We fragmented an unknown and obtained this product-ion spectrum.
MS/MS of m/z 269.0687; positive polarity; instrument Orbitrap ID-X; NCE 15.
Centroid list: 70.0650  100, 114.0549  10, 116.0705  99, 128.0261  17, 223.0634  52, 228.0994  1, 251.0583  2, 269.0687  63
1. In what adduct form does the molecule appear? [M+H]+
2. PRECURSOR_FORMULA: C12H14ClN2O3+
3. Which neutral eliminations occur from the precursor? CH2O2 (formic acid (or H2O + CO)) to 223.0634
4. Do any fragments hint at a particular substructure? 70.0650 = pyrrolinium (proline/pyrrolidine immonium)
5. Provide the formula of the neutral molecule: C12H13ClN2O3
6. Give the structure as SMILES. OC(=O)C1CCCN1C(=O)Nc1cccc(Cl)c1
